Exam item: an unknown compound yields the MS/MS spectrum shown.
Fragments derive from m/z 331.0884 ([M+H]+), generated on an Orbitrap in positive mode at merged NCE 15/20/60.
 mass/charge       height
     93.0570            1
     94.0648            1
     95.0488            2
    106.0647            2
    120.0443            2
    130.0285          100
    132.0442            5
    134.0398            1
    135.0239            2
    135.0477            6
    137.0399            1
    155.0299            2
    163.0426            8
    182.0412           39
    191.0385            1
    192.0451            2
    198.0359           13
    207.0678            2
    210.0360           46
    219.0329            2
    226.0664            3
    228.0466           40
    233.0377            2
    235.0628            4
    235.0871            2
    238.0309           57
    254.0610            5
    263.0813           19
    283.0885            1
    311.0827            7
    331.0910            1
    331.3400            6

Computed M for [M+H]+: 331.0884 - 1.0073 = 330.0811
Mass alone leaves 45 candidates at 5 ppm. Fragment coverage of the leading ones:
C12H13ClF2N6O +1.2 ppm, 100%
C17H12F2N2O3 -1.4 ppm, 100%
C11H13F2N6O2P +1.7 ppm, 99%
C20H11FN2O2 +2.0 ppm, 88%
C10H12F2N8OS -3.5 ppm, 100%
Tied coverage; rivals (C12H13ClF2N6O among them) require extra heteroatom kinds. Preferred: C17H12F2N2O3, -1.4 ppm, RDBE 12.
Fragment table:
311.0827 C17H12FN2O3+, loss of hydrogen fluoride (FH)
263.0813 C16H11N2O2+, loss of CH2F2O
238.0309 C11H6F2NO3+, loss of C6H7N
210.0360 C10H6F2NO2+, loss of C7H7NO
198.0359 C9H6F2NO2+, loss of C8H7NO
182.0412 C9H6F2NO+, loss of C8H7NO2
163.0426 C9H6FNO+, loss of C8H7FNO2
135.0477 C8H6FN+, loss of C9H7FNO3
130.0285 C8H4NO+, loss of C9H9F2NO2
Our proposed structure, O=C(CN1C(=O)c2ccccc2C(F)(F)C1=O)Nc1ccccc1, matches the formula C17H12F2N2O3.
